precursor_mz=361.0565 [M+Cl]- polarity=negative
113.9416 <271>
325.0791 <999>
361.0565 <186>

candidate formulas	C13H18N4O2S2 (-0.1 ppm), C8H10F4N8O2 (+2.5 ppm), C8H19ClN8S2 (+2.6 ppm), C8H13F3N8OS (-4.3 ppm); 41 CHNOPSFCl formulas within 5 ppm
formula	C13H18N4O2S2
fragments	325.0791 C13H17N4O2S2-
smiles	N1(c2nc3ccccc3s2)CCCC(CNS(N)(=O)=O)C1
instrument	Orbitrap ID-X
collision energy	15% (normalized)
